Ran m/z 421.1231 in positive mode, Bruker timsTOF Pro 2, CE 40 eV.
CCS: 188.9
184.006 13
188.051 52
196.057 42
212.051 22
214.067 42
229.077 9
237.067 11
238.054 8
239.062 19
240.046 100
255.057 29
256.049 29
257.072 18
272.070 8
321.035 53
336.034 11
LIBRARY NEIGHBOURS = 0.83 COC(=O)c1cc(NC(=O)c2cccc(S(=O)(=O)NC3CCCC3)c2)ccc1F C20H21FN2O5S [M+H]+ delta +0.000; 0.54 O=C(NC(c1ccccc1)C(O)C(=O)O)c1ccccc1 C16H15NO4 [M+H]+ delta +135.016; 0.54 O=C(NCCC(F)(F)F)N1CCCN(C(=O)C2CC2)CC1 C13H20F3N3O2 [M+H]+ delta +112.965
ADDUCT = [M+H]+
CANDIDATE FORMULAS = C20H21FN2O5S (+0.7 ppm), C22H25ClO4S (-0.9 ppm), C15H25ClN6O2S2 (-2.5 ppm), C17H29Cl2F2O3P (-9.8 ppm); 234 CHNOPSFCl formulas within 10 ppm
FORMULA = C20H21FN2O5S
GROUPS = ester; amide; methoxy; sulfonamide; benzene ring; aryl fluoride
SMILES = COC(=O)c1ccc(F)c(NC(=O)c2cccc(S(=O)(=O)NC3CCCC3)c2)c1
